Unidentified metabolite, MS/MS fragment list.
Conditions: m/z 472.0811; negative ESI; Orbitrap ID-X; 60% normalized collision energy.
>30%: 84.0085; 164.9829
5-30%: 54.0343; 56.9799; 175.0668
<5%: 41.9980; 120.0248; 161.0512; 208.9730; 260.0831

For [M+HCOO]- the neutral molecule weighs 472.0811 - 44.9982 = 427.0829.
Of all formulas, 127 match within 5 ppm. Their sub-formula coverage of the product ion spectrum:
C21H15F6NS -0.1 ppm, 100%
C15H23ClF5NOS2 -0.2 ppm, 100%
C14H18N7O5PS +0.3 ppm, 100%
C21H18FN3O2S2 +1.1 ppm, 100%
Fragments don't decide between C21H18FN3O2S2 and C21H15F6NS here. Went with C21H18FN3O2S2 (+1.1 ppm, RDBE 14).
Given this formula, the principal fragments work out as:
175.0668 C10H8FN2-, loss of C12H11NO4S2
84.0085 C3H2NO2-, loss of C19H17FN2O2S2
54.0343 C3H4N-, loss of C19H15FN2O4S2
41.9980 CNO-, loss of C21H19FN2O3S2; cyanate
Fragments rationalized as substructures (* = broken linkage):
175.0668 *c1cc(-c2ccc(F)cc2)nn1C
84.0085 *C(=O)NCC(*)O
Verdict: c1ccc(-c2ccc(C(O)CNC(=O)c3cc(-c4ccc(F)cc4)nn3C)s2)s1 (formula C21H18FN3O2S2).
